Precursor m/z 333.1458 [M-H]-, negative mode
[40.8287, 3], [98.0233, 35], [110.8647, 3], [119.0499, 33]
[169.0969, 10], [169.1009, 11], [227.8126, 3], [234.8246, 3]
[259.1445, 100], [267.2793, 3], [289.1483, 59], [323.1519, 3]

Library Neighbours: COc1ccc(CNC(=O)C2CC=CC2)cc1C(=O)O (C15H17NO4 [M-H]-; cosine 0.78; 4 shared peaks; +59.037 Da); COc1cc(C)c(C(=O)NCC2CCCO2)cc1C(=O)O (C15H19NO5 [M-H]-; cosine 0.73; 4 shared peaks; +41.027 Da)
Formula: C17H22N2O5
Fragments: 259.1445 C15H19N2O2-; 119.0499 C8H7O-; 98.0233 C4H4NO2-
Smiles: COc1ccc(CNC(=O)C2CC(=O)N(C(C)C)C2)cc1C(=O)O
Instrument: Bruker timsTOF Pro 2
Collision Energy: 20/40/60 eV combined
Ccs: 190.3
